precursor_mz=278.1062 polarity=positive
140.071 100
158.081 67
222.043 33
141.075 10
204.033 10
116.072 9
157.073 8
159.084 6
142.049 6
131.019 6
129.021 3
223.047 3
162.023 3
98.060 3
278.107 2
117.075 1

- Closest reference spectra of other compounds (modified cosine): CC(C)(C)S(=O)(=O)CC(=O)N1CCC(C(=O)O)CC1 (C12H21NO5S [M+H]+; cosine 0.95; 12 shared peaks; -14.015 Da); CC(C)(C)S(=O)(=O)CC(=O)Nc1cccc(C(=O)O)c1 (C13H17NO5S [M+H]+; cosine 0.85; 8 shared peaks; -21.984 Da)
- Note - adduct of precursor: [M+H]+
- Formula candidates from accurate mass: C10H17FN3O3P (-0.8 ppm), C7H15F4N5S (+1.8 ppm), C11H19NO5S (+1.9 ppm), C12H12FN5O2 (+5.1 ppm), C15H11N5O (+9.3 ppm); 28 CHNOPSFCl formulas within 10 ppm
- Elemental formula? C11H19NO5S
- Give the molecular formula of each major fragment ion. 222.043 C7H12NO5S+; 204.033 C7H10NO4S+; 158.081 C7H12NO3+; 140.071 C7H10NO2+; 116.072 C5H10NO2+
- Translate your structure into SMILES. CC(C)(C)S(=O)(=O)CC(=O)N1CCC(C(=O)O)C1
- Instrument: Bruker timsTOF Pro 2
- Energy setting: 20 eV
- Collision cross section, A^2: 160.0
